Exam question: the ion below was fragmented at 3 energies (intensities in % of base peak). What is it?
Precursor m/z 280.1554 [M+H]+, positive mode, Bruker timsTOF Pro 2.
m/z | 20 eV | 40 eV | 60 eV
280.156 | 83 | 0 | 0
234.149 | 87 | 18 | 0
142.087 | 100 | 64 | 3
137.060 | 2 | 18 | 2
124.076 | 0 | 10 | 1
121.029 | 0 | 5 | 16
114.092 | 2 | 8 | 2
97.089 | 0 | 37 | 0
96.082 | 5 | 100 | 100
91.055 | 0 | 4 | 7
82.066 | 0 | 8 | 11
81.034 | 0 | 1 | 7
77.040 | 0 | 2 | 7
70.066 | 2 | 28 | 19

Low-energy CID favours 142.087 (C7H12NO2+), whereas high-energy CID favours 96.082 (C6H10N+).
1. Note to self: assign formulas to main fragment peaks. 234.149 C14H20NO2+; 142.087 C7H12NO2+; 137.060 C8H9O2+; 121.029 C7H5O2+; 96.082 C6H10N+; 82.066 C5H8N+; 70.066 C4H8N+
2. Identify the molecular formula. C15H21NO4
3. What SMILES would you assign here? CCOc1ccccc1OCCN1CCCC1C(=O)O
